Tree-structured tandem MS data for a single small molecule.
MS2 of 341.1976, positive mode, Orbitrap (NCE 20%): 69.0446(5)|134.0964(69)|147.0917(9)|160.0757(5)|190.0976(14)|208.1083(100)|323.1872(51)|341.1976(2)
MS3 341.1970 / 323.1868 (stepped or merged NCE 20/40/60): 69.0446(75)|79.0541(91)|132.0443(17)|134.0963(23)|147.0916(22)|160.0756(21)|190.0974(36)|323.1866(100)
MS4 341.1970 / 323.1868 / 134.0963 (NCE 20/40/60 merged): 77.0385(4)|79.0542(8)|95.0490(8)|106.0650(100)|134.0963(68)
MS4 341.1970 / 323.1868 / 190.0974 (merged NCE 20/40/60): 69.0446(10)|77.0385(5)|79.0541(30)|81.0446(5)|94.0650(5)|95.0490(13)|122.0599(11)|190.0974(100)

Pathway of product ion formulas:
C19H25N4O2+, minus H2O gives C19H23N4O+, minus C10H11N3O gives C9H12N+
C19H25N4O2+, minus H2O gives C19H23N4O+, minus C9H11N gives C10H12N3O+
Adduct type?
[M+H]+
Identify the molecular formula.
C19H24N4O2
Structure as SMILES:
O=C(NC1CC(Cn2cccn2)CC1O)N1CCCc2ccccc21
